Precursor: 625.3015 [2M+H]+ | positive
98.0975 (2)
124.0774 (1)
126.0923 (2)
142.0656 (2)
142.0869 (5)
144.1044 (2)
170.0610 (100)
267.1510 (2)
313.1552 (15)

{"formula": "C18H20N2O3", "smiles": "CC1CN(C(=O)c2c[nH]cc2-c2ccccc2)CC1(C)C(=O)O", "instrument": "Bruker timsTOF Pro 2", "collision_energy": "60 eV", "ccs": "246.6"}
